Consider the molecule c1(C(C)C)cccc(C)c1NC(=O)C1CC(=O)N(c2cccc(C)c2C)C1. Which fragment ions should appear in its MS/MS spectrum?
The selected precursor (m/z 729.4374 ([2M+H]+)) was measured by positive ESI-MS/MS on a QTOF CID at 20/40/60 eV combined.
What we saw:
134.097,0.274 (C9H12N+)
232.134,0.048 (C14H18NO2+)
365.224,1.000 (C23H29N2O2+)
